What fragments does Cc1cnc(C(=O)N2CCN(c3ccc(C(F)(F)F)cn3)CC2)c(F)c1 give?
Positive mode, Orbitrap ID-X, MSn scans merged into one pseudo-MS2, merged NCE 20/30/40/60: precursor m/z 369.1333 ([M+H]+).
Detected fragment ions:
mass, int [%]
369.1327, 24
349.1264, 29
189.0633, 54
181.0770, 100
156.0453, 49
137.0508, 95
128.0505, 67
110.0399, 15
83.0290, 47
63.0228, 16
57.0135, 23
45.0335, 21
